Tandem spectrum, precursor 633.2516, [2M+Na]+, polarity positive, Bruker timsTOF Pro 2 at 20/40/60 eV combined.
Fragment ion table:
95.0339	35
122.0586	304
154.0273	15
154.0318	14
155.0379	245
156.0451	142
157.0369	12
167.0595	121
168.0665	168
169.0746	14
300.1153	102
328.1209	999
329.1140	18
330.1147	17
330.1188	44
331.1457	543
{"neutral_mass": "305.1310", "formula": "C14H19N5OS", "fragments": "328.1209 C14H19N5NaOS+; 156.0451 C5H11NNaOS+; 122.0586 C5H9NNaO+", "smiles": "n1nnc(SC(C)C(=O)N(C)C)n1-c1c(C)cccc1C", "name": "2-{[1-(2,6-dimethylphenyl)-1H-1,2,3,4-tetrazol-5-yl]sulfanyl}-N,N-dimethylpropanamide"}
